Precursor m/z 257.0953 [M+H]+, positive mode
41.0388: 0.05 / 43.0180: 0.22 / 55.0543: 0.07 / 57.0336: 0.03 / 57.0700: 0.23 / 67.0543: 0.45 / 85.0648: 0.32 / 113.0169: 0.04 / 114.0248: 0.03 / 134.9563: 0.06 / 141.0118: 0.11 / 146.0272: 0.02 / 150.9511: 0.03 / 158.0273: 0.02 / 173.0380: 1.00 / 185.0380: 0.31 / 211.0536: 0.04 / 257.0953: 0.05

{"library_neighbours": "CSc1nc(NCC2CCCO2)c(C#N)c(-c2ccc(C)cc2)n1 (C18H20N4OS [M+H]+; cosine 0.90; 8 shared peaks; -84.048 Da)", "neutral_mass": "256.0882", "formula": "C11H16N2O3S", "fragments": "185.0380 C7H9N2O2S+, 173.0380 C6H9N2O2S+, 85.0648 C5H9O+, 67.0543 C5H7+, 57.0700 C4H9+", "smiles": "COC(=O)c1sc(NCC2CCCO2)nc1C", "instrument": "Orbitrap ID-X", "collision_energy": "45% (normalized)"}
